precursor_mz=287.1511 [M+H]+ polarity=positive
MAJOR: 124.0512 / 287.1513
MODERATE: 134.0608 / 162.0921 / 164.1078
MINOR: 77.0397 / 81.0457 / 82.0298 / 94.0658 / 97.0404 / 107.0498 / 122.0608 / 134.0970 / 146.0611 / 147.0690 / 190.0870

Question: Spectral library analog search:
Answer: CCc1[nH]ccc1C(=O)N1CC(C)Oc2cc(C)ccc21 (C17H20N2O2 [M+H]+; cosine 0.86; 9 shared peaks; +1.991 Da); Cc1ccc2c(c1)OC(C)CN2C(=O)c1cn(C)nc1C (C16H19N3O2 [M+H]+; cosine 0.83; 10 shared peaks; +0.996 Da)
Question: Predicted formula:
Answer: C15H18N4O2
Question: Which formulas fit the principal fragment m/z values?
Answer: 164.1078 C10H14NO+, 162.0921 C10H12NO+, 134.0608 C8H8NO+, 124.0512 C5H6N3O+
Question: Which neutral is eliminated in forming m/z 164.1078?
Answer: C5H5N3O
Question: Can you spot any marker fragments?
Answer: 77.0397 = phenyl
Question: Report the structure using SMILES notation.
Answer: Cc1ccc2c(c1)OC(C)CN2C(=O)c1cnn(C)c1N
Question: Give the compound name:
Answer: 4-(2,7-dimethyl-3,4-dihydro-2H-1,4-benzoxazine-4-carbonyl)-1-methyl-1H-pyrazol-5-amine
Question: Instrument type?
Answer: Bruker timsTOF Pro 2
Question: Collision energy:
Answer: 20/40/60 eV combined
Question: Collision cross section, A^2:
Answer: 170.6
